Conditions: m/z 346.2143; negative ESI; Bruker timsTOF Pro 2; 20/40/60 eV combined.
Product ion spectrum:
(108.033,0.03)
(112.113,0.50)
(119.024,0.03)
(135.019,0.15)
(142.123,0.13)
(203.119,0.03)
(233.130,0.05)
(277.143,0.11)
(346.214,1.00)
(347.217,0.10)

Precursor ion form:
[M-H]-
Chemical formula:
C19H29N3O3
Resolved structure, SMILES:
CC(C)C1CN(C(=O)Nc2ccc(OC3CCCC3)nc2)CCCO1
